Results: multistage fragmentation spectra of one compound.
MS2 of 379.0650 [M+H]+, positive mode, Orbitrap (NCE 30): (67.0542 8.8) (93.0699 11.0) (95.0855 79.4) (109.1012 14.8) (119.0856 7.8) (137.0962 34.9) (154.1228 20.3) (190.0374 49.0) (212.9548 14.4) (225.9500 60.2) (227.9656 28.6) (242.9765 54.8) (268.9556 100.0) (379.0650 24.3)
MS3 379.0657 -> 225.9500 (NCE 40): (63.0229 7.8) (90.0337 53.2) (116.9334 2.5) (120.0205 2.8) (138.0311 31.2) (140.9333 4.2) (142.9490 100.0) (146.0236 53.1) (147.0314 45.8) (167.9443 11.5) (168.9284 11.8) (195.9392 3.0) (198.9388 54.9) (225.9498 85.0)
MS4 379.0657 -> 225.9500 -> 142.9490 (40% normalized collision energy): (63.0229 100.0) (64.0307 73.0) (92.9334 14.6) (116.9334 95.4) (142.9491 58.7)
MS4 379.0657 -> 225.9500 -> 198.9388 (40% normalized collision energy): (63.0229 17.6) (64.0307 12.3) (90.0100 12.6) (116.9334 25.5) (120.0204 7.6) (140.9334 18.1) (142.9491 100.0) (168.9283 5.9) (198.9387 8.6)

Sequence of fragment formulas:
C17H20BrN2O3+ -(C9H15NO)-> C8H5BrNO2+ -(C3HNO2)-> C5H4Br+
C17H20BrN2O3+ -(C9H15NO)-> C8H5BrNO2+ -(CHN)-> C7H4BrO2+
{"formula": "C17H19BrN2O3", "smiles": "CC12CCCCC1C2C(=O)NN=Cc1cc2c(cc1Br)OCO2", "name": "N'-[(E)-(6-bromo-1,3-benzodioxol-5-yl)methylidene]-1-methylbicyclo[4.1.0]heptane-7-carbohydrazide"}
